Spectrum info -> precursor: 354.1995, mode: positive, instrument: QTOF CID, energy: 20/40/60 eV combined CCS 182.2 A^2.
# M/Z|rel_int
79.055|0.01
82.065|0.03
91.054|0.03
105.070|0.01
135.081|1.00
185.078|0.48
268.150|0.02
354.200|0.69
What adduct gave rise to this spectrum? [M+H]+. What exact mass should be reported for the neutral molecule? 353.1915. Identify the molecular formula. C18H25F2N3O2. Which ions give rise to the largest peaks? 185.078 C10H11F2O+; 135.081 C9H11O+. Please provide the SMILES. C1CC(N2CCNC2=O)CCN1Cc1cc(C)c(OC(F)F)c(C)c1.
